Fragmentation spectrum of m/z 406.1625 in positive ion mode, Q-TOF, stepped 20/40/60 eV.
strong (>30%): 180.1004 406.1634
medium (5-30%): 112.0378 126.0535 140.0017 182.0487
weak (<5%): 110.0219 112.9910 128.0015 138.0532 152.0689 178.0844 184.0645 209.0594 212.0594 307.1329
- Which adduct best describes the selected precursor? [M+H]+
- MolecularFormula: C17H23ClF3N5O
- The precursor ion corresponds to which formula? C17H24ClF3N5O+
- How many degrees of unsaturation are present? 7
- Report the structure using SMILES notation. O=C(NCC1CCN(CC(F)(F)F)CC1)c1nc(N2CCCC2)ncc1Cl
